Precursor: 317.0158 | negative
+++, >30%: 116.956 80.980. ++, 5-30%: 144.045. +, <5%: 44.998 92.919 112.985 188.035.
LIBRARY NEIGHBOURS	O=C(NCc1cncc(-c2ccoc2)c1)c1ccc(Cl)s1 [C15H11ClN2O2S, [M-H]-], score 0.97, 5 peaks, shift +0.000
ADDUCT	[M-H]-
FORMULA	C15H11ClN2O2S
SMILES	O=C(NCc1ccnc(-c2ccco2)c1)c1ccc(Cl)s1
INSTRUMENT	Orbitrap ID-X
COLLISION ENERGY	NCE 60%
